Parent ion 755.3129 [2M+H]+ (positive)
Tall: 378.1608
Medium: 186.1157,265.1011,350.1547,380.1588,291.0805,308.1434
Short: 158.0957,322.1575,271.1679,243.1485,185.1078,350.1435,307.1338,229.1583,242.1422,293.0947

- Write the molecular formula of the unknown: C17H23N5O3S
- Which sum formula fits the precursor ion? C34H47N10O6S2+
- Annotation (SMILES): C1CN(S(C)(=O)=O)Cc2cccc(-n3nnc(C(=O)NCCC)c3C)c21
- Which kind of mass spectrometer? Bruker timsTOF Pro 2
- Energy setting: 40 eV
- Collision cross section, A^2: 262.9
